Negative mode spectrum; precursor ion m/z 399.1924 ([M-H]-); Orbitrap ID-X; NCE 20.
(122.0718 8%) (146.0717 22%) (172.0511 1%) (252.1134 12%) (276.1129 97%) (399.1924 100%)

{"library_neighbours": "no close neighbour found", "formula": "C23H24N6O", "fragments": "276.1129 C17H14N3O-; 252.1134 C15H14N3O-; 146.0717 C8H8N3-; 122.0718 C6H8N3-", "smiles": "Cc1cc(C)nc(NC(Cc2ccccc2)C(=O)NCc2nc3ccccc3[nH]2)n1"}
